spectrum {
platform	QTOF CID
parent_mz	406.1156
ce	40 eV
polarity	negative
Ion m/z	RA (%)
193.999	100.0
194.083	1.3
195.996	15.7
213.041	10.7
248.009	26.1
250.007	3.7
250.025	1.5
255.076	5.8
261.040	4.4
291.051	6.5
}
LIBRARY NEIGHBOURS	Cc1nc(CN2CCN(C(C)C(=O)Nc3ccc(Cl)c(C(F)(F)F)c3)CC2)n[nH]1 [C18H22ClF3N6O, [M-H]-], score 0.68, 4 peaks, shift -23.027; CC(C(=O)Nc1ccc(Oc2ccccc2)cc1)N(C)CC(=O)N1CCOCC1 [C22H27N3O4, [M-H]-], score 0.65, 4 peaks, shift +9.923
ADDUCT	[M-H]-
CANDIDATE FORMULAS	C19H25Cl2F2NO2 (-0.4 ppm), C17H21ClF3N3O3 (+1.3 ppm), C21H21N5S2 (-2.4 ppm), C23H16F3N3O (-4.1 ppm); 162 CHNOPSFCl formulas within 10 ppm
FORMULA	C17H21ClF3N3O3
NAME	N-[4-chloro-3-(trifluoromethyl)phenyl]-2-{methyl[2-(morpholin-4-yl)-2-oxoethyl]amino}propanamide
SMILES	CC(C(=O)Nc1ccc(Cl)c(C(F)(F)F)c1)N(C)CC(=O)N1CCOCC1
